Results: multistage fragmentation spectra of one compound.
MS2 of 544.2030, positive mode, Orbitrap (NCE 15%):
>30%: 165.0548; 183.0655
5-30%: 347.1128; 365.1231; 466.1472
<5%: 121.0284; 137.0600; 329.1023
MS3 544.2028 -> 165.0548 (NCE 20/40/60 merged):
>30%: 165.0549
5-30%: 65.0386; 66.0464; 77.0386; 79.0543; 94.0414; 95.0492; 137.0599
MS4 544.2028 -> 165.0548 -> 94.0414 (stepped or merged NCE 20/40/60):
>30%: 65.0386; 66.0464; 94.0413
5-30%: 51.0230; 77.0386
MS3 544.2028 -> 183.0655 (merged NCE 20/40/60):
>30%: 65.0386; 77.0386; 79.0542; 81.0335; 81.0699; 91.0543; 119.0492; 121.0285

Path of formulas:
C24H34NO13+ -(C15H25NO10)-> C9H9O3+ -(C3H3O2)-> C6H6O+
C24H34NO13+ -(C15H23NO9)-> C9H11O4+
Adduct: [M+NH4]+
Formula: C24H30O13
Np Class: Terpenoids / Monoterpenoids / Iridoids monoterpenoids
Smiles: COc1ccc(C(=O)OC2C3C=COC(OC4OC(CO)C(O)C(O)C4O)C3C3(CO)OC23)cc1OC
Name: 6-O-Veratroylcatalpol
